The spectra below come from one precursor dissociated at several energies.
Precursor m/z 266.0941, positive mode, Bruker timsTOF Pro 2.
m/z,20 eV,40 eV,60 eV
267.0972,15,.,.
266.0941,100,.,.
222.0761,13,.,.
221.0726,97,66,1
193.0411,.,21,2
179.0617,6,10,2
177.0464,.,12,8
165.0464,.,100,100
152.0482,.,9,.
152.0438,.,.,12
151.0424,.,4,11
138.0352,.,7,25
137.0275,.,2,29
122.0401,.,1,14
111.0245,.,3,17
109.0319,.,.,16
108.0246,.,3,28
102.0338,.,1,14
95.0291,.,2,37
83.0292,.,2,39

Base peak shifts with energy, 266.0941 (C12H13FN3O3+) first, then 165.0464 (C8H6FN2O+) at the top of the ramp.
Question: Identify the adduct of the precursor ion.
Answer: [M+H]+
Question: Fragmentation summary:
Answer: 221.0726 C11H10FN2O2+; 193.0411 C9H6FN2O2+; 177.0464 C9H6FN2O+; 165.0464 C8H6FN2O+; 138.0352 C7H5FNO+; 137.0275 C7H4FNO+; 109.0319 C6H4FN+; 108.0246 C6H3FN+
Question: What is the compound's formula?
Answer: C12H12FN3O3
Question: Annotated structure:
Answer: c1ccc2oc(N3CCOC(C(N)=O)C3)nc2c1F
